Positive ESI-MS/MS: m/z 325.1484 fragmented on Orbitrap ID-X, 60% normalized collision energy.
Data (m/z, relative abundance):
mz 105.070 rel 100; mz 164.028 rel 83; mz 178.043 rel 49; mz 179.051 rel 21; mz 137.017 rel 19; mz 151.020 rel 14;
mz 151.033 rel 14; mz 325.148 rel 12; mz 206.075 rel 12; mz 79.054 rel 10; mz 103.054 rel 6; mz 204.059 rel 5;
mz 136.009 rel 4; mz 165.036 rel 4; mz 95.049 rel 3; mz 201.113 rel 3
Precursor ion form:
[M+H]+
What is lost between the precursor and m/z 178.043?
C10H13N
Which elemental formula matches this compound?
C18H20N4S
Unsaturation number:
11
Annotation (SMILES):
c1ccc(CCN2CCN(c3nc4cnccc4s3)CC2)cc1
